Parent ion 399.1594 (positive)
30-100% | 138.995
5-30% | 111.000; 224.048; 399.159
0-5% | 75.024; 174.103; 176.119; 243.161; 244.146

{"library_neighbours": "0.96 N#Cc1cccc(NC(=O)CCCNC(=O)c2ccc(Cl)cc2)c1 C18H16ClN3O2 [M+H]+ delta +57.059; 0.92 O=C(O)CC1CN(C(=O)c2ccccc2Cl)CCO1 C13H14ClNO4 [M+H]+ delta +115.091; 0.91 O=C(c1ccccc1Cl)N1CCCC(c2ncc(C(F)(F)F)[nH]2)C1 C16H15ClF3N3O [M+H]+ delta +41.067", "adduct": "[M+H]+", "formula": "C21H23ClN4O2", "fragments": "224.048 C11H11ClNO2+, 138.995 C7H4ClO+, 111.000 C6H4Cl+", "smiles": "Cc1cc(NC(=O)CCCNC(=O)c2ccc(Cl)cc2)c(C#N)cc1N(C)C", "instrument": "Bruker timsTOF Pro 2", "collision_energy": "stepped 20/40/60 eV"}
